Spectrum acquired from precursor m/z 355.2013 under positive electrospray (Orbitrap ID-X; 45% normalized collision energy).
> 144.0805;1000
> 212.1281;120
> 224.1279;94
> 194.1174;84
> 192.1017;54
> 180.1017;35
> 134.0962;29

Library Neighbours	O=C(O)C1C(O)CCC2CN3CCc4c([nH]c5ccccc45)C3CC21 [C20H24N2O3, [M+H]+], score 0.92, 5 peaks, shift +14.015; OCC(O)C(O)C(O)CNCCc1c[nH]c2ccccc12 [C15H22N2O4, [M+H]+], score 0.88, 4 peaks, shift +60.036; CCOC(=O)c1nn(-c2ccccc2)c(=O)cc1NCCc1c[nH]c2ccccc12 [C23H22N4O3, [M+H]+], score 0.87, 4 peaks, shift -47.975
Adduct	[M+H]+
Candidate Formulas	C19H28F2N2S (-0.3 ppm), C21H26N2O3 (-0.9 ppm), C16H27ClN6O (+1.5 ppm), C16H29F3N2OS (-3.5 ppm); 20 CHNOPSFCl formulas within 5 ppm
Formula	C21H26N2O3
Precursor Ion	C21H27N2O3+
Rdbe	10
Np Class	Alkaloids; Tryptophan alkaloids
Smiles	C1C2CCC(O)C(C(=O)OC)C2CC2c3[nH]c4ccccc4c3CCN12
